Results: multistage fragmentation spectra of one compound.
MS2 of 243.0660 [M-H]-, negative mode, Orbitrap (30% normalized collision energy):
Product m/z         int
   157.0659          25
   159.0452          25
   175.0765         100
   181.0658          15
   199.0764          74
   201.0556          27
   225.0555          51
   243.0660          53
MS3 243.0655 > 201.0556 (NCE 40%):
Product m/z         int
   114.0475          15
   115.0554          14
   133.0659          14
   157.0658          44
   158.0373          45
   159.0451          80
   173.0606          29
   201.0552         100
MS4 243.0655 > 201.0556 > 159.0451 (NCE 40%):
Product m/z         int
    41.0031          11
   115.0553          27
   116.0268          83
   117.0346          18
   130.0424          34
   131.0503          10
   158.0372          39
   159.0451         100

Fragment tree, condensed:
C14H11O4- -(C2H2O)-> C12H9O3- -(C2H2O)-> C10H7O2-
{"formula": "C14H12O4", "class": "Phenylpropanoids and polyketides / Stilbenes", "name": "Oxyresveratrol", "smiles": "Oc1cc(O)cc(C=Cc2ccc(O)cc2O)c1", "main_family": "Moraceae"}
